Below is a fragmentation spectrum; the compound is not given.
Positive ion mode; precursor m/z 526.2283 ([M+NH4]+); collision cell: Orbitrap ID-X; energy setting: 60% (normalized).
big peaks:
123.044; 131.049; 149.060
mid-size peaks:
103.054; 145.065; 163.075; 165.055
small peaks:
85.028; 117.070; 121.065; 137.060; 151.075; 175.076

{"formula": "C25H32O11", "class": "Linear diarylheptanoids", "smiles": "O=C(CCc1ccc(O)c(O)c1)CC(CCc1ccc(O)c(O)c1)OC1OC(CO)C(O)C(O)C1O", "name": "Hirsutanonol5-O-glucoside", "reported_from": "Alnus serrulatoides, Alnus japonica and others"}
